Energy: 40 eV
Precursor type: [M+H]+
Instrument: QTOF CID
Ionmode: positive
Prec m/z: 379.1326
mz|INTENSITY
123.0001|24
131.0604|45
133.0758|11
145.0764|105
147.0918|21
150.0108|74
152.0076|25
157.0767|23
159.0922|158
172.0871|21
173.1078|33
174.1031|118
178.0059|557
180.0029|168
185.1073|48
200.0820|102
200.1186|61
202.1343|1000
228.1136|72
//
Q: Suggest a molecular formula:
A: C21H19ClN4O
Q: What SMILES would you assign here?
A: N#Cc1ccccc1N1CCCN(C(=O)c2cc3cc(Cl)ccc3[nH]2)CC1
